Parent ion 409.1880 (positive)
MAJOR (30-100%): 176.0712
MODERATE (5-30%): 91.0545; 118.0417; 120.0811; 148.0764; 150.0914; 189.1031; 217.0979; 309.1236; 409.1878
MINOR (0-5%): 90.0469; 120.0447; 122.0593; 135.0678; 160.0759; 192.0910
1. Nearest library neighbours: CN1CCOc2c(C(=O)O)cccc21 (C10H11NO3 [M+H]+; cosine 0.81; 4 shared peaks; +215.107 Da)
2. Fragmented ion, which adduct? [M+H]+
3. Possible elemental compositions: C15H21F5N8 (-0.5 ppm), C21H32Cl2F2O (+2.2 ppm), C22H24N4O4 (+2.4 ppm), C20H23F3N4O2 (+8.4 ppm), C18H20N10O2 (+9.0 ppm); 128 CHNOPSFCl formulas within 10 ppm
4. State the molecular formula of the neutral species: C22H24N4O4
5. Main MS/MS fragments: 309.1236 C18H17N2O3+; 217.0979 C12H13N2O2+; 176.0712 C10H10NO2+; 150.0914 C9H12NO+; 148.0764 C9H10NO+
6. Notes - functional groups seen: amide; lactam; aniline nitrogen; benzene ring; piperazine
7. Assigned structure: CN1CCOc2ccc(C(=O)NCc3ccc(C(=O)N4CCNC(=O)C4)cc3)cc21
8. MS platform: Bruker timsTOF Pro 2
9. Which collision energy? stepped 20/40/60 eV
10. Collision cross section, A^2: 195.0
